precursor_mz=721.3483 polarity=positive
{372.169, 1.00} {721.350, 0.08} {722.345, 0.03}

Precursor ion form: [2M+Na]+. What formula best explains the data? C21H23N3O2. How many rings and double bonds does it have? 12. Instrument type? Bruker timsTOF Pro 2. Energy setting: 20 eV. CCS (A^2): 260.8.
